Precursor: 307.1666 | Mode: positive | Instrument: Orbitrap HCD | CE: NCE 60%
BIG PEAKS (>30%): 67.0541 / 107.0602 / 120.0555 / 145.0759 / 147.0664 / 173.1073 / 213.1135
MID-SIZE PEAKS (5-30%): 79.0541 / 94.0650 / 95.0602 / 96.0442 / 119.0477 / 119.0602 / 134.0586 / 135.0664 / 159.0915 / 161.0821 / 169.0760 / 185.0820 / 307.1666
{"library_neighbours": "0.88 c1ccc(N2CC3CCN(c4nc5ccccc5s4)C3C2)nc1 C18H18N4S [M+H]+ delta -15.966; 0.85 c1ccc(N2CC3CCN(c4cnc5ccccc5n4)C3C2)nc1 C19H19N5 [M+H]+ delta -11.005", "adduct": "[M+H]+", "neutral_mass": "306.1593", "candidate_formulas": "C17H18N6 (+0.1 ppm), C9H19F5N6 (+0.6 ppm), C15H27ClO4 (-1.5 ppm), C14H27FN2S2 (-2.1 ppm), C16H22F4O (-4.4 ppm); 12 CHNOPSFCl formulas within 5 ppm", "formula": "C17H18N6", "precursor_ion": "C17H19N6+", "rdbe": "12", "smiles": "c12ccc(N3CCC4CN(c5ccccn5)CC43)nn1ccn2"}
